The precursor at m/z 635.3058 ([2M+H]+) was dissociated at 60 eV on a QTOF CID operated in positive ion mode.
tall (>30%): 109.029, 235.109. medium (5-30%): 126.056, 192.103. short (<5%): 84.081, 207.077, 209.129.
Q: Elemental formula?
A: C15H19N5O3
Q: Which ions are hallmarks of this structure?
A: 84.081 = tetrahydropyridinium (piperidine type)
Q: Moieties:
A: amide; urea; piperidine; furan; pyrazole
Q: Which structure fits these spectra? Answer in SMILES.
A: Cc1ccc(C(=O)NC2CCN(C(=O)Nc3cn[nH]c3)CC2)o1
Q: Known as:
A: 4-(5-methylfuran-2-amido)-N-(1H-pyrazol-4-yl)piperidine-1-carboxamide
